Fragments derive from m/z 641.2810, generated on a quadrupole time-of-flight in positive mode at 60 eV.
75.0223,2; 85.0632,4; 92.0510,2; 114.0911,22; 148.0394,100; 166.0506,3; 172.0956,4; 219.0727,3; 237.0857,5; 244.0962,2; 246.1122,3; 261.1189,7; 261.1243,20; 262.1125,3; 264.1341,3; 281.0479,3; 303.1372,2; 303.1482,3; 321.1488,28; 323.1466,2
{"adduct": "[2M+H]+", "formula": "C16H20N2O5", "fragments": "261.1243 C14H17N2O3+; 237.0857 C11H13N2O4+; 172.0956 C8H14NO3+; 166.0506 C8H8NO3+; 148.0394 C8H6NO2+; 114.0911 C6H12NO+; 85.0632 C5H9O+", "smiles": "NC(=O)c1cccc(C(=O)N(CCC(=O)O)CC2CCCO2)c1"}
